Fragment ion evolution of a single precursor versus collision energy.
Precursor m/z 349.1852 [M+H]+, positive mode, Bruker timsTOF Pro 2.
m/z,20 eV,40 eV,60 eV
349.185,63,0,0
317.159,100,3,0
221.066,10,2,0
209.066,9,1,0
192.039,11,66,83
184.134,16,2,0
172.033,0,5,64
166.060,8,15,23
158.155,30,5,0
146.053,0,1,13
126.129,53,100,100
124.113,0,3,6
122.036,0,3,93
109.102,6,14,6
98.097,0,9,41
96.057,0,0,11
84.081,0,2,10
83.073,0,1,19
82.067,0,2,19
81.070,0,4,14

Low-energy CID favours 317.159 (C14H20F3N4O+), whereas high-energy CID favours 126.129 (C8H16N+).
- Which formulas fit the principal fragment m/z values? 317.159 C14H20F3N4O+; 192.039 C6H5F3N3O+; 184.134 C10H18NO2+; 166.060 C5H7F3N3+; 158.155 C9H20NO+; 126.129 C8H16N+; 109.102 C8H13+; 98.097 C6H12N+
- Which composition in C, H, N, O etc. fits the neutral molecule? C15H23F3N4O2
- Connectivity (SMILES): CCCC1(COC)CCCN1C(=O)Nc1ccn(CC(F)(F)F)n1
